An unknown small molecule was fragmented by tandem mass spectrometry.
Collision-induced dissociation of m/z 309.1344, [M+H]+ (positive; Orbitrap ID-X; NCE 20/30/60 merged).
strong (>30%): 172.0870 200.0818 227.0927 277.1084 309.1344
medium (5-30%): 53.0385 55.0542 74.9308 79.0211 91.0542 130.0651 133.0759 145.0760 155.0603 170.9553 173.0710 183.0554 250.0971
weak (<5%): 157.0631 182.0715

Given [M+H]+, one obtains M = 309.1344 - 1.0073 = 308.1271 Da.
Formula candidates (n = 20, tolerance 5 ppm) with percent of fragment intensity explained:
C17H16N4O2 -0.7 ppm, 94%
C8H18FN8O2P -1.0 ppm, 94%
C9H18ClFN8O -1.6 ppm, 85%
Rather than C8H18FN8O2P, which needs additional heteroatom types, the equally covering C17H16N4O2 is selected (-0.7 ppm, RDBE 12).
Peak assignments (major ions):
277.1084 C16H13N4O+, loss of methanol (CH4O)
227.0927 C12H11N4O+, loss of C5H6O
91.0542 C7H7+, loss of C10H10N4O2
55.0542 C4H7+, loss of C13H10N4O2
53.0385 C4H5+, loss of C13H12N4O2
Parts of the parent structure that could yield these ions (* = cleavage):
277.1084 *CC#CCn1cnc2c(cnn2-c2ccc(C)cc2)c1=O
227.0927 *n1cnc2c(cnn2-c2ccc(C)cc2)c1=O
91.0542 *c1ccc(C)cc1
55.0542 *CC#CC*
Record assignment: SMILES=COCC#CCn1cnc2c(cnn2-c2ccc(C)cc2)c1=O; formula=C17H16N4O2
